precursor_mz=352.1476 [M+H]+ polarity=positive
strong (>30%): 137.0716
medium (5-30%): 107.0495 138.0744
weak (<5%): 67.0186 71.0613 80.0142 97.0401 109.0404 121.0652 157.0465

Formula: C17H19F2N3O3
Smiles: O=C(CCc1ccc(OC(F)F)cc1)NCc1cc2n(n1)CCCO2
Instrument: Bruker timsTOF Pro 2
Collision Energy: 60 eV
Ccs: 170.3
